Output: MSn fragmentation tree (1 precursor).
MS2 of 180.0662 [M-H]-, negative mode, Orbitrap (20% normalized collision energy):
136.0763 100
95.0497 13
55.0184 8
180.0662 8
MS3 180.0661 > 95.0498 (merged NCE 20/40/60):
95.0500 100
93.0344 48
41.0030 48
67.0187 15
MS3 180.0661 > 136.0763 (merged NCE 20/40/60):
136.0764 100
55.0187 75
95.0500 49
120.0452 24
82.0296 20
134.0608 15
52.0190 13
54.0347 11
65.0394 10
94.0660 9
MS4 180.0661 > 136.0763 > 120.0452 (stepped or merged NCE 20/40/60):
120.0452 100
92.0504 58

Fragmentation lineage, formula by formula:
C9H10NO3- -(CO2)-> C8H10NO- -(CH4)-> C7H6NO-
Elemental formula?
C9H11NO3
In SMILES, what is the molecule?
Cc1nc(CC2CC2)oc1C(=O)O
